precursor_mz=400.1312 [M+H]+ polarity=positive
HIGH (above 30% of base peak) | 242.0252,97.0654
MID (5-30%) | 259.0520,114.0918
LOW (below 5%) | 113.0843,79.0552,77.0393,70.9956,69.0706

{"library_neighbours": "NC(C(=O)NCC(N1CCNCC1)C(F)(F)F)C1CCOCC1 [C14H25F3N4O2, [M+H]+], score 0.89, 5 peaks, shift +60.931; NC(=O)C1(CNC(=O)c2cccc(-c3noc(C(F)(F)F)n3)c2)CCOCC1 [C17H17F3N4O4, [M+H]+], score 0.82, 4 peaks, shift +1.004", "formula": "C18H20F3N3O2S", "fragments": "242.0252 C11H7F3NS+; 114.0918 C6H12NO+; 97.0654 C6H9O+", "groups": "amide; primary amine; benzene ring; thiazole; trifluoromethyl", "smiles": "NC(C(=O)NCc1csc(-c2ccc(C(F)(F)F)cc2)n1)C1CCCCO1", "name": "2-amino-2-(oxan-2-yl)-N-({2-[4-(trifluoromethyl)phenyl]-1,3-thiazol-4-yl}methyl)acetamide", "instrument": "Bruker timsTOF Pro 2", "collision_energy": "40 eV", "ccs": "191.7"}
